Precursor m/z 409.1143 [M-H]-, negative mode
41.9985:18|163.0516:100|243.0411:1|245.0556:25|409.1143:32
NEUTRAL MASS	410.1213
CANDIDATE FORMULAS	C21H19FN4O2S (+0.7 ppm), C17H22ClF3N2O4 (-1.1 ppm), C11H26N2O12S (+2.3 ppm), C11H25F2N4O6PS (+3.7 ppm), C15H21F3N4O4S (-4.8 ppm); 106 CHNOPSFCl formulas within 5 ppm
FORMULA	C21H19FN4O2S
FRAGMENTS	245.0556 C13H10FN2S-; 163.0516 C8H7N2O2-; 41.9985 CNO-
GROUPS	amide, benzene ring, pyridine, thiophene, pyrazole, aryl fluoride
SMILES	Cc1nn(Cc2ccc(F)cc2)c2sc(C(=O)NCCc3ccc(=O)[nH]c3)cc12
INSTRUMENT	Orbitrap ID-X
COLLISION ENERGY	NCE 20
